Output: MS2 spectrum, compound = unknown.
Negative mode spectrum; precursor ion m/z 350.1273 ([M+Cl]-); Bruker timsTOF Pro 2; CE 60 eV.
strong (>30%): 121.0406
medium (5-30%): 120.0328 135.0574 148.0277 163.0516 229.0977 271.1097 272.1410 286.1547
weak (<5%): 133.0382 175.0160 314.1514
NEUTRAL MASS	315.1583
PRECURSOR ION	C17H21ClN3O3-
FRAGMENTS	286.1547 C16H20N3O2-, 272.1410 C15H18N3O2-, 271.1097 C15H15N2O3-, 229.0977 C13H13N2O2-, 121.0406 C6H5N2O-
FORMULA	C17H21N3O3
RDBE	9
GROUPS	amide; lactam; secondary amine; benzene ring; pyrrolidine
SMILES	O=C1COc2cc(NC(=O)C34CCCCC3CNC4)ccc2N1
